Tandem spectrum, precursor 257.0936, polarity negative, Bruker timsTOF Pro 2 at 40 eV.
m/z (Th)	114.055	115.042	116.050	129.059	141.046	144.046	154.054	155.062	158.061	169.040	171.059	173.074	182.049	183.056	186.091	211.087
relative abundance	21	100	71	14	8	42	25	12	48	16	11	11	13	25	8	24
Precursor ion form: [M-H]-. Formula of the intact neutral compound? C14H14N2O3. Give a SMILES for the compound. O=C(c1ccc2[nH]ccc2c1)N(CC(=O)O)C1CC1.
